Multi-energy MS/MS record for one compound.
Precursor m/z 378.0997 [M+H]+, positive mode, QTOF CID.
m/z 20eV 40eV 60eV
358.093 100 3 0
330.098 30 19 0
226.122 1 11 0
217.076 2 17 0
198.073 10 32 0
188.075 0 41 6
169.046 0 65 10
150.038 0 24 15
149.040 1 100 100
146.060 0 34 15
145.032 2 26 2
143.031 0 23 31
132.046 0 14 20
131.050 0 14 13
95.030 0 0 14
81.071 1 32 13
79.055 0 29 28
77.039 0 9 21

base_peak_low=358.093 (C16H18F2NO4S+); base_peak_high=149.040 (C9H6FO+)
Anyone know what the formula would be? C16H18F3NO4S. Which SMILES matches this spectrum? CC(Oc1ccccc1C(F)(F)F)C(=O)N1CC(C2CS(=O)(=O)C2)C1.
